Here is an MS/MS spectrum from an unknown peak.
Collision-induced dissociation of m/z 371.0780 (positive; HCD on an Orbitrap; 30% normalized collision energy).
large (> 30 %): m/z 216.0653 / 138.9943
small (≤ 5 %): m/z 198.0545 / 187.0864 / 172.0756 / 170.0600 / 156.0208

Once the [M+H]+ adduct is accounted for, M = 371.0780 - 1.0073 = 370.0707 Da.
Taking C19H15ClN2O4 from the 85 candidates at 5 ppm (-3.5 ppm error, RDBE 13).
Observed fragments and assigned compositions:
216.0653 C12H10NO3+, loss of C7H6ClNO
170.0600 C11H8NO+, loss of C8H8ClNO3
138.9943 C7H4ClO+, loss of C12H12N2O3
Class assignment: Benzoic acids and derivatives
Name: rebamipide; Formula: C19H15ClN2O4; SMILES: O=C(NC(Cc1cc(=O)[nH]c2ccccc12)C(=O)O)c1ccc(Cl)cc1
